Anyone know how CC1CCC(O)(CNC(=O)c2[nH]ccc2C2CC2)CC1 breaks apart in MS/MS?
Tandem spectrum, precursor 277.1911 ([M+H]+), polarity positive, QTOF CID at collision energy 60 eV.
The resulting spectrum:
(77.0388, 87.1) = C6H5+,(79.0548, 83.8) = C6H7+,(80.0512, 7.5) = C5H6N+,(81.0702, 27.1) = C6H9+,(93.0572, 4.8) = C6H7N+,(105.0446, 6.1) = C6H5N2+,(105.0574, 16.4) = C7H7N+,(106.0657, 100.0) = C7H8N+,(107.0853, 5.4) = C8H11+,(109.1000, 13.2) = C8H13+,(117.0576, 13.0) = C8H7N+,(132.0699, 4.3) = C8H8N2+
Collision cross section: 165.6
